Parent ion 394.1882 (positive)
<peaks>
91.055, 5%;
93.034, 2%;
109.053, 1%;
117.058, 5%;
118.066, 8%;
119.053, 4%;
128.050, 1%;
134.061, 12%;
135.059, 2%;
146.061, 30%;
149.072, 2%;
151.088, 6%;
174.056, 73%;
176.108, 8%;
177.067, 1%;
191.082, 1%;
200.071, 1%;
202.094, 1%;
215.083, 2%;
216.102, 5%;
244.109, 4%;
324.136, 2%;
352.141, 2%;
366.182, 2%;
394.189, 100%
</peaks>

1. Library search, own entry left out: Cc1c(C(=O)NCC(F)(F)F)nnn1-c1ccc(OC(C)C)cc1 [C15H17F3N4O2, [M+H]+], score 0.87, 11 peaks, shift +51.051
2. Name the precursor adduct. [M+H]+
3. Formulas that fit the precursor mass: C21H23N5O3 (+2.1 ppm), C17H29ClFN3O4 (-5.4 ppm), C14H30ClF2N3O5 (-8.3 ppm); 82 CHNOPSFCl formulas within 10 ppm
4. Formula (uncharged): C21H23N5O3
5. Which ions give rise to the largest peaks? 146.061 C9H8NO+; 134.061 C8H8NO+; 118.066 C8H8N+
6. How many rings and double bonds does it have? 13
7. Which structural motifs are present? amide, benzene ring, pyridine
8. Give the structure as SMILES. c1cc(OC(C)C)ccc1-n1nnc(C(=O)N2CCOc3ncc(C)cc32)c1C
9. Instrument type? Bruker timsTOF Pro 2
10. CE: 20/40/60 eV combined
11. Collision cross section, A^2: 208.1
